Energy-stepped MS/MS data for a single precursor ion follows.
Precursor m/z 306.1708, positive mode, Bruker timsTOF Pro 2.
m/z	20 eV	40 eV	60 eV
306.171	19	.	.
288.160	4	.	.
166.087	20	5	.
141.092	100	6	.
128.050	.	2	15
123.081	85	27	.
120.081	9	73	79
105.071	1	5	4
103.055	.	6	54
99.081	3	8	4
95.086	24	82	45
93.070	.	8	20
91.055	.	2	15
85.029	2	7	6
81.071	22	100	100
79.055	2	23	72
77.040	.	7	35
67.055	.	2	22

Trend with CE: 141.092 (C8H13O2+) dominant early, 81.071 (C6H9+) dominant late.
ADDUCT	[M+H]+
FRAGMENTS	166.087 C9H12NO2+, 141.092 C8H13O2+, 128.050 C9H6N+, 123.081 C8H11O+, 120.081 C8H10N+, 103.055 C8H7+, 95.086 C7H11+, 93.070 C7H9+
FORMULA	C17H23NO4
SMILES	CC1CCC(CCC(=O)NC(Cc2ccccc2)C(=O)O)O1
